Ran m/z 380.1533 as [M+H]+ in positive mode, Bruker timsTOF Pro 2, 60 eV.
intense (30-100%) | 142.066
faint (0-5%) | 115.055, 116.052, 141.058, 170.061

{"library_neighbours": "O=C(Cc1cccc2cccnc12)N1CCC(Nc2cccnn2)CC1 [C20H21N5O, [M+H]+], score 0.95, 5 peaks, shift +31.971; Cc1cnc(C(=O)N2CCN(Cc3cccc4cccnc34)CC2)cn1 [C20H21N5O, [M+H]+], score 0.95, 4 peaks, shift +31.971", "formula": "C22H22ClN3O", "smiles": "c1(NC2CCN(C(=O)Cc3cccc4cccnc34)CC2)ccccc1Cl", "name": "1-{4-[(2-chlorophenyl)amino]piperidin-1-yl}-2-(quinolin-8-yl)ethan-1-one"}
